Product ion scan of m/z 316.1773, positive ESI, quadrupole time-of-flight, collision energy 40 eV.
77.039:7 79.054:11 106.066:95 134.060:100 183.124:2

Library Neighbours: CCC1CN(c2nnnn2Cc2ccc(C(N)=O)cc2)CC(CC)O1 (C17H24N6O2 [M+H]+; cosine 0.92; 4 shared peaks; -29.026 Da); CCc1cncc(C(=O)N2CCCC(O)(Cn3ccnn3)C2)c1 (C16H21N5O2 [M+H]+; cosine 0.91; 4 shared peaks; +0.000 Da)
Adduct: [M+H]+
Neutral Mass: 315.1695
Formula: C16H21N5O2
Fragments: 134.060 C8H8NO+, 106.066 C7H8N+, 77.039 C6H5+
Smiles: CCn1cnnc1C1CN(C(=O)c2ccc(C)nc2C)CCO1
